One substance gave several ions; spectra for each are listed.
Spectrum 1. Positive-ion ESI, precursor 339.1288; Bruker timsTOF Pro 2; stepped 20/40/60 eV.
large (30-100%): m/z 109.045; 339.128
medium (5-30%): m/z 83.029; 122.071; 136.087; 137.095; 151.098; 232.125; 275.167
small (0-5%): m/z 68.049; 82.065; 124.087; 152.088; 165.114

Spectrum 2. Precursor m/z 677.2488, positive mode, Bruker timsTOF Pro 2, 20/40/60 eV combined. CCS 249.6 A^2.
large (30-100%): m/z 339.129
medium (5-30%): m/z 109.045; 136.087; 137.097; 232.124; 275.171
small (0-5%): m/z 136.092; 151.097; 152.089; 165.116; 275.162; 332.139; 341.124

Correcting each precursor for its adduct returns 338.1215 from 339.1288 as [M+H]+, 338.1208 from 677.2488 as [2M+H]+.
FORMULA	C15H19FN4O2S
FRAGMENTS	from the [2M+H]+ precursor, 339.129 C15H20FN4O2S+, 136.087 C7H10N3+
SMILES	CN(Cc1nnc(C2CC2)n1C)S(=O)(=O)Cc1ccccc1F
NAME	N-[(5-cyclopropyl-4-methyl-4H-1,2,4-triazol-3-yl)methyl]-1-(2-fluorophenyl)-N-methylmethanesulfonamide
